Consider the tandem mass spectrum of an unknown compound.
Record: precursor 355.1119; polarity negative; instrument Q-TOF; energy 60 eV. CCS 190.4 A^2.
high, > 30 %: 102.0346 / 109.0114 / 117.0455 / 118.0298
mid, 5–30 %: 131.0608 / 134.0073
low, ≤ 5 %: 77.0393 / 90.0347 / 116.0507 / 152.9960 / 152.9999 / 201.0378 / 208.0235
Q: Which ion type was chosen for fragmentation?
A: [M-H]-
Q: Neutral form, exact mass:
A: 356.1195
Q: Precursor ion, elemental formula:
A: C19H19N2O3S-
Q: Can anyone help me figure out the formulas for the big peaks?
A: 134.0073 C7H4NS-; 118.0298 C7H4NO-; 116.0507 C8H6N-; 109.0114 C6H5S-; 102.0346 C7H4N-; 90.0347 C6H4N-
Q: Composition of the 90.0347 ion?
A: C6H4N-
Q: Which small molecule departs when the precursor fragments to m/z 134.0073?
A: C12H15NO3
Q: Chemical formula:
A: C19H20N2O3S
Q: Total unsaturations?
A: 11
Q: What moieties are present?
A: amide; alcohol; methoxy; nitrile; benzene ring
Q: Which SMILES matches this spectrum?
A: COCC(C)(O)CNC(=O)c1ccccc1Sc1ccccc1C#N
Q: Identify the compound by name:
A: 2-[(2-cyanophenyl)sulfanyl]-N-(2-hydroxy-3-methoxy-2-methylpropyl)benzamide
